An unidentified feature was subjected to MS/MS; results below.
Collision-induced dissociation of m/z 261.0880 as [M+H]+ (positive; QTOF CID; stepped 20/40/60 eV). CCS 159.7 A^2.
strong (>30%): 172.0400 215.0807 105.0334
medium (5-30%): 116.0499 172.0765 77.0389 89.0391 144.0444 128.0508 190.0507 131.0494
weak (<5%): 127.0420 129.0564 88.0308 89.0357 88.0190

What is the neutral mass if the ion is [M+H]+? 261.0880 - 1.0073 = 260.0807 Da.
For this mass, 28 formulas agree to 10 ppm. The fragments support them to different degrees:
C6H18ClN4O3P +0.8 ppm, 88%
C13H12N2O4 +3.9 ppm, 100%
C11H9FN6O -5.6 ppm, 99%
C7H13N6O3P +7.9 ppm, 100%
Result: C13H12N2O4 (+3.9 ppm, RDBE 9). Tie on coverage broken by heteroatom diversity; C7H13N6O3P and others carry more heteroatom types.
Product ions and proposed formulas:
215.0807 C12H11N2O2+, loss of formic acid (or H2O + CO) (CH2O2)
172.0400 C10H6NO2+, loss of C3H7NO2
144.0444 C9H6NO+, loss of C4H7NO3
128.0508 C9H6N+, loss of C4H7NO4
127.0420 C9H5N+, loss of C4H8NO4
116.0499 C8H6N+, loss of C5H7NO4
77.0389 C6H5+, loss of C7H8N2O4; phenyl
Likely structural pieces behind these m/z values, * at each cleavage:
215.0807 *C(C)NC(=O)c1cc(-c2ccccc2)on1
172.0400 *C(=O)c1cc(-c2ccccc2)on1
144.0444 *c1cc(-c2ccccc2)on1
77.0389 *c1ccccc1
The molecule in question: 2-[(5-phenyl-1,2-oxazol-3-yl)formamido]propanoic acid (C13H12N2O4), SMILES CC(NC(=O)c1cc(-c2ccccc2)on1)C(=O)O.
